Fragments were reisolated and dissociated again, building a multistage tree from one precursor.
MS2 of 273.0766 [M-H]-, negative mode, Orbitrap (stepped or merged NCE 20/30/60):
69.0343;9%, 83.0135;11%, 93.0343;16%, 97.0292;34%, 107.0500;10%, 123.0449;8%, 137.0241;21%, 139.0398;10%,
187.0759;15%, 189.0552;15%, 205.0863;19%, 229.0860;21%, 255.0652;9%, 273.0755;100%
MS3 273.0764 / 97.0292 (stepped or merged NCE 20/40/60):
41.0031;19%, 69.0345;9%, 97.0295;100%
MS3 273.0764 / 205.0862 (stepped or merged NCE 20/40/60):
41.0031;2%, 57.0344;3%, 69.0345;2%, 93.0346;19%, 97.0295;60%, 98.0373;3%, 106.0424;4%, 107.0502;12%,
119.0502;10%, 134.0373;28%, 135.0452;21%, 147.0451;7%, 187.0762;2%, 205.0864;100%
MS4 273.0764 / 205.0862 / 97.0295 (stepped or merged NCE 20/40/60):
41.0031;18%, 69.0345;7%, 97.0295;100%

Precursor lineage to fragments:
C15H13O5-, minus C10H8O3 gives C5H5O2-
C15H13O5-, minus C3O2 gives C12H13O3-, minus C7H8O gives C5H5O2-
1. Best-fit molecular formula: C15H14O5
2. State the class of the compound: Flavans
3. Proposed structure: Oc1ccc(C2Oc3cc(O)cc(O)c3CC2O)cc1
4. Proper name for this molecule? (+)-Afzelechin
5. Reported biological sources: Prunus persica, Cassia fistula, Camellia sinensis, Corymbia calophylla and others
